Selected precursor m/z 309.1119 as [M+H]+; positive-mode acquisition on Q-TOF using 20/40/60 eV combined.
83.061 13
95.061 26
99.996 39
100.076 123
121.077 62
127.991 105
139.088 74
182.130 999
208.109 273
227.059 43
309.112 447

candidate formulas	C9H14F2N6O4 (+0.5 ppm), C14H17ClN4O2 (+2.0 ppm), C16H17FO5 (-4.5 ppm), C7H13F5N6O2 (+8.5 ppm); 54 CHNOPSFCl formulas within 10 ppm
formula	C14H17ClN4O2
fragments	227.059 C10H12ClN2O2+, 208.109 C10H14N3O2+, 182.130 C9H16N3O+, 139.088 C7H11N2O+, 127.991 C5H3ClNO+, 100.076 C5H10NO+, 99.996 C4H3ClN+
diagnostic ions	100.076 = methylene-morpholinium
smiles	c1(C(=O)N2CCOC(Cn3cc(C)cn3)C2)cc(Cl)c[nH]1
